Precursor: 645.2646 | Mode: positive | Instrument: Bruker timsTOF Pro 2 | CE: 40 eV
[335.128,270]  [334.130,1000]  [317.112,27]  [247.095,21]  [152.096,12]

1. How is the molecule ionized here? [2M+Na]+
2. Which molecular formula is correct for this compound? C16H17N5O2
3. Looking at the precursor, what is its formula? C32H34N10NaO4+
4. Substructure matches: amide, alcohol, pyridine, pyrimidine
5. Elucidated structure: OC1(C(N)=O)CN(c2nc(-c3ccccn3)nc3c2CCC3)C1
6. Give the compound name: 3-hydroxy-1-[2-(pyridin-2-yl)-5H,6H,7H-cyclopenta[d]pyrimidin-4-yl]azetidine-3-carboxamide
